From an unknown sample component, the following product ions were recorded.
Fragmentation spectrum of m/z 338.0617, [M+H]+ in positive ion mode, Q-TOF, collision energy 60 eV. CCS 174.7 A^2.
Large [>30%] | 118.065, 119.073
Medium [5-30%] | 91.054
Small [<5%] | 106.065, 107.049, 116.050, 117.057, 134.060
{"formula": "C16H16ClNO3S", "groups": "methoxy, aniline nitrogen, sulfonamide, benzene ring, aryl chloride", "smiles": "c1ccc2c(c1)CCN2S(=O)(=O)c1cc(Cl)c(C)cc1OC"}
